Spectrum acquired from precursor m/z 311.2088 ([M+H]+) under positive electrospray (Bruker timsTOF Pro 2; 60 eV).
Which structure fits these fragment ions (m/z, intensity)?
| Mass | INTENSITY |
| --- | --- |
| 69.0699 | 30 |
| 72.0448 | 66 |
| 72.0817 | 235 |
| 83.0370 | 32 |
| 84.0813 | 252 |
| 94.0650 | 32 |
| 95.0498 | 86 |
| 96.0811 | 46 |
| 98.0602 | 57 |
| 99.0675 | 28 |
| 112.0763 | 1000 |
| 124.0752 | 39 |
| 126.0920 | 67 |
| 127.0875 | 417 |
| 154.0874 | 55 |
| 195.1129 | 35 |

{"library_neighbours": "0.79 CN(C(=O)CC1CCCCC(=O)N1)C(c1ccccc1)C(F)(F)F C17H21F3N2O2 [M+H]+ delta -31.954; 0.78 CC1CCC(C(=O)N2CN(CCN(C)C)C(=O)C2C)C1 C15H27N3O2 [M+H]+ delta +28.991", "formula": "C15H26N4O3", "precursor_ion": "C15H27N4O3+", "diagnostic_ions": "84.0813 = tetrahydropyridinium (piperidine type)", "smiles": "CC1C(=O)N(CCN(C)C)CN1C(=O)C1(C)CCC(=O)NC1"}
